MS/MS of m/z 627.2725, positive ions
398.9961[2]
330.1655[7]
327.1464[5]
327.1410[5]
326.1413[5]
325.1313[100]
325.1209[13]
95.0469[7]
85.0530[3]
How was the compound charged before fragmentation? [2M+Na]+. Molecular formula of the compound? C20H18N2O. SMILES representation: O=C(NCCc1ccccn1)c1ccc(-c2ccccc2)cc1. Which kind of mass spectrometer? Bruker timsTOF Pro 2. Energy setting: 60 eV. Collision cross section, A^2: 261.6.
